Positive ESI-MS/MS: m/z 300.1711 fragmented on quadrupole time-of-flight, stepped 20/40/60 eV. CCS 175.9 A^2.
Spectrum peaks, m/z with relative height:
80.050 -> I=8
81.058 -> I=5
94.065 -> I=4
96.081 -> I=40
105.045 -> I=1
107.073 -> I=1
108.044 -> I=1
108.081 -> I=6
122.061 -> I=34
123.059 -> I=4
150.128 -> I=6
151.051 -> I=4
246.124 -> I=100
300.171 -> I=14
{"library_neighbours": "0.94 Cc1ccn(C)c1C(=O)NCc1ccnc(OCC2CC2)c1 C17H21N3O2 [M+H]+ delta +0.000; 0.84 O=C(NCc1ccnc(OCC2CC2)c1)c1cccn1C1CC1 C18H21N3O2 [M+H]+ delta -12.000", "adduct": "[M+H]+", "formula": "C17H21N3O2", "precursor_ion": "C17H22N3O2+", "fragments": "246.124 C13H16N3O2+; 122.061 C7H8NO+; 96.081 C6H10N+", "smiles": "O(CC1CC1)c1cc(CNC(=O)c2ccc(C)n2C)ccn1"}
